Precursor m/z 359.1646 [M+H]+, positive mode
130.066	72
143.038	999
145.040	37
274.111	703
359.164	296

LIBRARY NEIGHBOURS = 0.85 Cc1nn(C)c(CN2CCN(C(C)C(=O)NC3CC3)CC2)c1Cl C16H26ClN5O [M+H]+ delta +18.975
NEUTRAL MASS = 358.1560
FORMULA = C19H23ClN4O
FRAGMENTS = 274.111 C15H17ClN3+, 143.038 C6H8ClN2+, 130.066 C9H8N+
SMILES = Cc1c(Cl)c(CN2Cc3ccccc3CC2C(=O)NC2CC2)nn1C
INSTRUMENT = Bruker timsTOF Pro 2
COLLISION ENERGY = 20/40/60 eV combined
